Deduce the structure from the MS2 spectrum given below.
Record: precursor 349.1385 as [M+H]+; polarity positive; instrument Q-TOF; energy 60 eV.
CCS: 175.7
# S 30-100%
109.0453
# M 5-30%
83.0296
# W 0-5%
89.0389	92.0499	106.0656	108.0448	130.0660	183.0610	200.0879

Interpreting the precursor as [M+H]+ gives M = 349.1385 - 1.0073, i.e. 348.1312 Da.
Within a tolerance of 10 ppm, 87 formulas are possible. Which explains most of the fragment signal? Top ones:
C16H15F3N6 +0.6 ppm, 100%
C11H21FN8S2 -0.7 ppm, 100%
C18H21FN2O2S +1.3 ppm, 100%
C10H17FN8O5 +1.8 ppm, 100%
C13H16F4N6O -2.7 ppm, 100%
C18H21FN2O2S and C16H15F3N6 explain the fragments about equally well. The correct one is C18H21FN2O2S (+1.3 ppm, RDBE 9).
Formulas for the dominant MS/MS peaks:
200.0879 C13H11FN+, loss of C5H11NO2S
109.0453 C7H6F+, loss of C11H16N2O2S; fluorobenzyl
92.0499 C6H6N+, loss of C12H16FNO2S
Interpreted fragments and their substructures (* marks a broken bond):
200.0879 *c1ccc(NCc2ccc(F)cc2)cc1
109.0453 *Cc1ccc(F)cc1
92.0499 *Nc1ccc(*)cc1
Solution: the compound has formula C18H21FN2O2S and SMILES O=S(=O)(NC1CCCC1)c1ccc(NCc2ccc(F)cc2)cc1.
